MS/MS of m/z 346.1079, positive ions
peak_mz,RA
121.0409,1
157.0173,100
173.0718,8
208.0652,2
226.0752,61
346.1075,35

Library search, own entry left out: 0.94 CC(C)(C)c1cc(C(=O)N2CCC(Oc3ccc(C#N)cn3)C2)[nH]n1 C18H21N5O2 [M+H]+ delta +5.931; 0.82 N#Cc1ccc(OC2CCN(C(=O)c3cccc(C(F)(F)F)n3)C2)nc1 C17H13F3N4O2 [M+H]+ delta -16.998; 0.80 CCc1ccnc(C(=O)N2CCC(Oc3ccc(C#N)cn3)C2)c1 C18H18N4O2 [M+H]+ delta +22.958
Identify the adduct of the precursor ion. [M+H]+
Candidate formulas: C16H16ClN5O2 (+4.0 ppm), C11H22ClFN3O4P (-4.1 ppm), C19H20FNS2 (-4.3 ppm), C7H17F5N5O3P (+4.9 ppm), C22H16FNS (+5.4 ppm); 78 CHNOPSFCl formulas within 10 ppm
Molecular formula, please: C16H16ClN5O2
Rings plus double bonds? 11
Which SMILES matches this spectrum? Cc1c(Cl)c(C(=O)N2CCC(Oc3ccc(C#N)cn3)C2)nn1C
MS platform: Bruker timsTOF Pro 2
Collision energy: 20 eV
